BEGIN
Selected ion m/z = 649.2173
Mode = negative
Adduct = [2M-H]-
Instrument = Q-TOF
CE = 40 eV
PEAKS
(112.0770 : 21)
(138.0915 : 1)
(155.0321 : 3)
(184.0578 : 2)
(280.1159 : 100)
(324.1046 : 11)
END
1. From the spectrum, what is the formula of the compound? C16H17F2NO4
2. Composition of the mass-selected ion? C32H33F4N2O8-
3. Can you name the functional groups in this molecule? carboxylic acid; amide; benzene ring; aryl fluoride
4. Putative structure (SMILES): O=C(O)C1(C(=O)NC2COc3c(F)cc(F)cc3C2)CCCC1
